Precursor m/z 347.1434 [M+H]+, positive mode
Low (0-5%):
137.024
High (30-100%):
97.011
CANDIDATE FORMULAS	C18H22N2O3S (+2.9 ppm), C10H19ClN10O2 (-5.7 ppm), C13H27ClO8 (-9.6 ppm), C16H21F3N2OS (+10.0 ppm); 79 CHNOPSFCl formulas within 10 ppm
FORMULA	C18H22N2O3S
FRAGMENTS	97.011 C5H5S+
SMILES	O=C(NCC1CCN(Cc2cccs2)CC1)c1ccc(O)cc1O
INSTRUMENT	Bruker timsTOF Pro 2
COLLISION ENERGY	60 eV
CCS	182.7
